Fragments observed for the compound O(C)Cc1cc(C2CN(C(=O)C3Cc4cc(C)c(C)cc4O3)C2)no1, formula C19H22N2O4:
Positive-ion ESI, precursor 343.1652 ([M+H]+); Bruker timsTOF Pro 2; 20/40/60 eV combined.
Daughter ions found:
91.055: 21 <C7H7+>; 103.055: 4 <C8H7+>; 104.063: 4 <C8H8+>; 109.077: 3 <C6H9N2+>; 115.055: 3 <C9H7+>; 117.071: 7 <C9H9+>; 119.087: 100 <C9H11+>; 131.086: 3 <C10H11+>; 132.058: 3 <C9H8O+>; 140.071: 20 <C7H10NO2+>;
147.081: 79 <C10H11O+>; 169.098: 74 <C8H13N2O2+>; 175.076: 8 <C11H11O2+>; 176.108: 3 <C11H14NO+>; 315.172: 9 <C18H23N2O3+>; 343.166: 86 <C19H23N2O4+>
